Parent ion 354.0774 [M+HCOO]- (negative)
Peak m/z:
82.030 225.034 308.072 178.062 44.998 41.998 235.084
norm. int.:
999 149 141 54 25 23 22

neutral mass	309.0783
formula	C13H15N3O4S
precursor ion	C14H16N3O6S-
fragments	308.072 C13H14N3O4S-, 225.034 C9H9N2O3S-, 82.030 C4H4NO-
instrument	Orbitrap ID-X
collision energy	30% (normalized)
